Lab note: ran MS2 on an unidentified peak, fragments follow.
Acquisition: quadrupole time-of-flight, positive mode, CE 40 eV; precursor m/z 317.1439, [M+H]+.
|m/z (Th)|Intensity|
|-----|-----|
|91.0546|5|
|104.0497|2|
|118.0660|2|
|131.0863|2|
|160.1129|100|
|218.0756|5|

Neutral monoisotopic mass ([M+H]+): 317.1439 - 1.0073 = 316.1366 Da
Of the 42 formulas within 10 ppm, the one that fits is C16H20N4OS (+2.7 ppm, RDBE 9).
Annotated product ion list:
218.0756 C11H12N3S+, loss of C5H9NO
160.1129 C11H14N+, loss of C5H7N3OS
91.0546 C7H7+, loss of C9H14N4OS; benzyl/tropylium
Assigned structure CCc1nnc(NC(=O)C(c2ccccc2)N2CCCC2)s1; molecular formula C16H20N4OS.
